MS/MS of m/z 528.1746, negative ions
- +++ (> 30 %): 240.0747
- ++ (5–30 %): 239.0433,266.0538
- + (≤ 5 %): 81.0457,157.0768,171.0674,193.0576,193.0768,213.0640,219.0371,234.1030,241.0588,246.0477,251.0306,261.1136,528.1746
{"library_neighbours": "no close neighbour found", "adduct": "[M-H]-", "neutral_mass": "529.1838", "formula": "C28H22F3N7O", "groups": "amide; aniline nitrogen; benzene ring; pyridine; imidazole; pyrimidine; trifluoromethyl", "name": "Nilotinib", "smiles": "c1c(C)ncn1-c1cc(NC(=O)c2ccc(C)c(Nc3nccc(-c4cccnc4)n3)c2)cc(C(F)(F)F)c1", "instrument": "Orbitrap ID-X", "collision_energy": "NCE 60%"}
